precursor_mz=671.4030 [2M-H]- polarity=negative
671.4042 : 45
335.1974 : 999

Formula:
C18H28N2O4
Annotate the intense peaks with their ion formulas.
335.1974 C18H27N2O4-
Instrument:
Bruker timsTOF Pro 2
Which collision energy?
20 eV
CCS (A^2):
257.5
